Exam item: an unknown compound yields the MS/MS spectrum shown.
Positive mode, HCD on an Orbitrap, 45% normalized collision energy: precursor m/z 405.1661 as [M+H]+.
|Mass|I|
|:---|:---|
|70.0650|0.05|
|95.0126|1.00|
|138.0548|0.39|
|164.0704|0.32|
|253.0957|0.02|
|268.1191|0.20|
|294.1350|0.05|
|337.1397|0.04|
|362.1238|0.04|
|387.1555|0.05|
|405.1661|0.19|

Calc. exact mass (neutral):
404.1597
What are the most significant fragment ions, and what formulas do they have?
268.1191 C14H14N5O+; 164.0704 C9H10NO2+; 138.0548 C7H8NO2+; 95.0126 C5H3O2+; 70.0650 C4H8N+
Precursor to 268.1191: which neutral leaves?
C7H7NO2
Predicted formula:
C21H20N6O3
Annotation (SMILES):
COc1ccc(-n2ncc3c(N4CCN(C(=O)c5ccco5)CC4)ncnc32)cc1
